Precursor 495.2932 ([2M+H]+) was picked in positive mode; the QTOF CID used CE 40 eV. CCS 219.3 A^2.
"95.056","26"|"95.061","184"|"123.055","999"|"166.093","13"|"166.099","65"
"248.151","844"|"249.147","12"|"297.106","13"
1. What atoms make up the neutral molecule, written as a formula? C12H17N5O
2. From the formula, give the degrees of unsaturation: 7
3. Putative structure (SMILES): Cc1c(C(=O)N(C)Cc2cnn(C)c2)cnn1C
